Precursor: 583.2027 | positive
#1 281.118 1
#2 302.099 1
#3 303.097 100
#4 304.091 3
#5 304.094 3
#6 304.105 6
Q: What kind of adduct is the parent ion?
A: [2M+Na]+
Q: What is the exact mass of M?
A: 280.1073
Q: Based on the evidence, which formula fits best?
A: C14H12N6O
Q: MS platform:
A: Bruker timsTOF Pro 2
Q: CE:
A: 20 eV
Q: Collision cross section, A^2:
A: 237.7
